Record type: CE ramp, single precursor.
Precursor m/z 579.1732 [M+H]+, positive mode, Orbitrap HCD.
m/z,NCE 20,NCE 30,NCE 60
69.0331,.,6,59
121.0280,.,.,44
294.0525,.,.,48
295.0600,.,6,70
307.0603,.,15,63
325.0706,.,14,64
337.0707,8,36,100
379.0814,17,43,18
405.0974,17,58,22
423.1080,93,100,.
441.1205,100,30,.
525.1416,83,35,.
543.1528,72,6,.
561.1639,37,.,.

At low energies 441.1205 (C23H21O9+) dominates the spectrum; 337.0707 (C19H13O6+) does so at high energies.
What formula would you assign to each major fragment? 561.1639 C27H29O13+, 543.1528 C27H27O12+, 525.1416 C27H25O11+, 441.1205 C23H21O9+, 423.1080 C23H19O8+, 405.0974 C23H17O7+, 379.0814 C21H15O7+, 337.0707 C19H13O6+
What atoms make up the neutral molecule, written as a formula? C27H30O14
What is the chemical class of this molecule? Phenylpropanoids and polyketides / Flavonoids
Substance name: Isoviolanthin
Give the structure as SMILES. CC1OC(c2c(O)c(C3OC(CO)C(O)C(O)C3O)c3oc(-c4ccc(O)cc4)cc(=O)c3c2O)C(O)C(O)C1O
